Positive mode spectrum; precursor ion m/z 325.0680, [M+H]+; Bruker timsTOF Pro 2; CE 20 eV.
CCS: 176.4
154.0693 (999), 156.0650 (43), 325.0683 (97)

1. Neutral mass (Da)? 324.0602
2. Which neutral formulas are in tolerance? C12H16ClF2N2O2P (+0.4 ppm), C14H16N2O3S2 (+1.5 ppm), C10H12F3N4O3P (+2.5 ppm), C9H9ClN10O2 (+2.7 ppm), C17H10ClFN4 (+9.0 ppm); 92 CHNOPSFCl formulas within 10 ppm
3. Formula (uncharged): C14H16N2O3S2
4. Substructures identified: carboxylic acid, amide, thiophene, thiazole
5. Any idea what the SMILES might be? c1sc(C(C)C)nc1C(C)NC(=O)c1ccc(C(=O)O)s1
